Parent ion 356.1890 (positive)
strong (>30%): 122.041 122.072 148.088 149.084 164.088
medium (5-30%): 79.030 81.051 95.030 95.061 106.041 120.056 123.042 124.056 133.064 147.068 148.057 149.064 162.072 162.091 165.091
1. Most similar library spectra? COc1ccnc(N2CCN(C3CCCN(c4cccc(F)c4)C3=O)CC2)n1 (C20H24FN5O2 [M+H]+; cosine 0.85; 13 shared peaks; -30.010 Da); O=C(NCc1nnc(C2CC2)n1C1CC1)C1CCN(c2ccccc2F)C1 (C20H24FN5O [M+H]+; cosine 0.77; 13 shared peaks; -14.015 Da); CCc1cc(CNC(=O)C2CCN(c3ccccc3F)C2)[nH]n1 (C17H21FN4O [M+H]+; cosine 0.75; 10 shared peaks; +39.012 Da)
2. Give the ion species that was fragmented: [M+H]+
3. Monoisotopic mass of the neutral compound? 355.1808
4. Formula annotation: C19H22FN5O
5. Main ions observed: 164.088 C10H11FN+; 162.072 C10H9FN+; 133.064 C9H9O+; 122.041 C7H5FN+; 95.030 C6H4F+
6. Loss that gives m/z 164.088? C9H12N4O
7. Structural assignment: O=C1C(N2CCN(c3cnccn3)CC2)CCCN1c1ccccc1F
8. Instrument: Bruker timsTOF Pro 2
9. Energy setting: 60 eV
10. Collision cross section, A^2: 187.2
